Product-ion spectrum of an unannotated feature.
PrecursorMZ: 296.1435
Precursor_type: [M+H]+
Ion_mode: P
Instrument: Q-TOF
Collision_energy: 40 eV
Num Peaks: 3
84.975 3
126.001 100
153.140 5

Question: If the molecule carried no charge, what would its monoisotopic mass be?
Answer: 295.1354
Question: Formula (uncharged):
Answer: C14H21N3O2S
Question: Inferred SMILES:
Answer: CCCNC(=O)C1CCCN(C(=O)c2csnc2C)C1
